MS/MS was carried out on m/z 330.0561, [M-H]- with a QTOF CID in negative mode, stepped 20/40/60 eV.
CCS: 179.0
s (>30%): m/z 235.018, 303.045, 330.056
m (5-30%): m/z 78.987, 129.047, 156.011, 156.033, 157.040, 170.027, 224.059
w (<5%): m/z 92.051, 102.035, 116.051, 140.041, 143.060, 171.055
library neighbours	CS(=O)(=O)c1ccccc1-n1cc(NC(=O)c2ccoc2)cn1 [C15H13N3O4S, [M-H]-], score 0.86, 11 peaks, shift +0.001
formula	C15H13N3O4S
smiles	c1ccc(C(=O)Nc2cnn(-c3ccccc3S(C)(=O)=O)c2)o1
